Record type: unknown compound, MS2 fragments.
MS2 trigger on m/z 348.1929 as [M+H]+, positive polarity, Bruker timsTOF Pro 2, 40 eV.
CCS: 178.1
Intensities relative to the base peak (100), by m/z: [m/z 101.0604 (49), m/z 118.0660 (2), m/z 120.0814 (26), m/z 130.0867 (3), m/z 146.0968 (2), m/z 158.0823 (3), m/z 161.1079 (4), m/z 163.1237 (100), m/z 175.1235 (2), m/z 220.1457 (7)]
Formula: C18H25N3O4
Smiles: O=C(NCC(=O)N1CCN(c2ccccc2)CC1)C1OCCOC1C
